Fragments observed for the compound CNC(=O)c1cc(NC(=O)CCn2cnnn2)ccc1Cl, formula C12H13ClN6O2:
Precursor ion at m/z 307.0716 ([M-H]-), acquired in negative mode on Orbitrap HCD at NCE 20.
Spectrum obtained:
| m/z | rel. int. |
|---|---|
| 69.020 | 50 |
| 183.032 | 100 |
| 225.042 | 14 |
| 279.064 | 32 |
| 307.070 | 9 |
